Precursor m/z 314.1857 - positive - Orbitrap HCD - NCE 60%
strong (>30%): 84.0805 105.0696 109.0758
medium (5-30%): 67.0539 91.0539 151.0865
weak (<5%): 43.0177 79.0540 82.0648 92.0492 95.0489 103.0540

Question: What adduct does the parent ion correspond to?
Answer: [M+H]+
Question: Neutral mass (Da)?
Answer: 313.1790
Question: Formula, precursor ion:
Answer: C18H24N3O2+
Question: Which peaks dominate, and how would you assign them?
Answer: 109.0758 C6H9N2+, 105.0696 C8H9+, 84.0805 C5H10N+
Question: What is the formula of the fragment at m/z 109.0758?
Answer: C6H9N2+
Question: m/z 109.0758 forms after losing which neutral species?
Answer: C12H15NO2
Question: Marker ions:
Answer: 91.0539 = benzyl/tropylium
Question: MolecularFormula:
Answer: C18H23N3O2
Question: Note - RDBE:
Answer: 9
Question: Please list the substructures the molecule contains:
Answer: amide, benzene ring
Question: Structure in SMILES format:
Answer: Cc1nc(C2(NC(=O)CC(C)c3ccccc3)CCCC2)no1
